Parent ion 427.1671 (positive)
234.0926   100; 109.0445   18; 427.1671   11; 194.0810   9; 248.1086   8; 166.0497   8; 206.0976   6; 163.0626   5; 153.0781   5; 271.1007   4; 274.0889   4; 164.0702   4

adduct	[M+H]+
neutral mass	426.1613
candidate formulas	C16H29ClFN4O4P (-0.2 ppm), C23H26N2O4S (-3.5 ppm), C18H24ClFN6O3 (+3.7 ppm), C16H31F4O4PS (-4.4 ppm); 93 CHNOPSFCl formulas within 5 ppm
formula	C23H26N2O4S
precursor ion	C23H27N2O4S+
smiles	C(C)Oc1cc(C(=O)NCc2cncc(-c3ccsc3)c2)cc(OCC)c1OCC
instrument	Orbitrap ID-X
collision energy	NCE 30
